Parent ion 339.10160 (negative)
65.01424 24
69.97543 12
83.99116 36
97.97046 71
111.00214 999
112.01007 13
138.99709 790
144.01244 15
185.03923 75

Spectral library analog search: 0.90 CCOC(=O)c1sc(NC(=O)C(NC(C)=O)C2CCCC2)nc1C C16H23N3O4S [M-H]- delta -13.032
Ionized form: [M-H]-
Based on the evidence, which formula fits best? C15H20N2O5S
State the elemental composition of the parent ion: C15H19N2O5S-
SMILES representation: CCOC(=O)c1sc(NC(=O)C2CCCCC2C(=O)O)nc1C
Instrument: Orbitrap ID-X
CE: NCE 60
